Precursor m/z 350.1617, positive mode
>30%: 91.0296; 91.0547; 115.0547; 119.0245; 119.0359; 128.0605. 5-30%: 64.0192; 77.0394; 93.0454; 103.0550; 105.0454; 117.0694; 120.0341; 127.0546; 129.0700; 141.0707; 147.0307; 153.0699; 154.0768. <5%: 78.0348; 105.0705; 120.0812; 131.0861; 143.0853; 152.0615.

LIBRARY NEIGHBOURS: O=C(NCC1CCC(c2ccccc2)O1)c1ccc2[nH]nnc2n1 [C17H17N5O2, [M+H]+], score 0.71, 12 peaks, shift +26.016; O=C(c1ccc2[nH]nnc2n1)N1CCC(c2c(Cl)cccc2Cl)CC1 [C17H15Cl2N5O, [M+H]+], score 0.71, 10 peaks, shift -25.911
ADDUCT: [M+H]+
FORMULA: C19H19N5O2
PRECURSOR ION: C19H20N5O2+
FRAGMENTS: 119.0359 C5H3N4+, 115.0547 C9H7+, 91.0547 C7H7+
GROUPS: amide, benzene ring, pyridine, pyrrolidine
SMILES: O=C(c1ccc2[nH]nnc2n1)N1CC(c2ccccc2)C2COCCC21
INSTRUMENT: Bruker timsTOF Pro 2
COLLISION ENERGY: 60 eV
CCS: 186.8
